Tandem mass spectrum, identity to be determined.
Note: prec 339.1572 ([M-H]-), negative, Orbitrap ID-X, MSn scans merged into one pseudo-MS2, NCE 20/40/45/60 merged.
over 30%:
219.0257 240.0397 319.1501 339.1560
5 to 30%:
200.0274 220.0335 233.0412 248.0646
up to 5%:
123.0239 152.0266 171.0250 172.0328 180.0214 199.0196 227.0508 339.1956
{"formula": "C19H23F3O2", "groups": "phenol; benzene ring; trifluoromethyl; long alkyl chain", "name": "(E/Z)-E64FC26", "smiles": "CCCCCCCCC=C1C=C(C(F)(F)F)c2cc(O)c(O)cc21"}
